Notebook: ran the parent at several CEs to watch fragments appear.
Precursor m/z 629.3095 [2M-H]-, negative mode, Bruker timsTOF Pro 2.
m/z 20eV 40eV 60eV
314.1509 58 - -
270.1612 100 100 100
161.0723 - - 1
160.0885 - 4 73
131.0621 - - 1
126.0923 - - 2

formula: C17H21N3O3
smiles: Cc1ccc2[nH]c(CNC(=O)C(C(=O)O)C3CCCC3)nc2c1
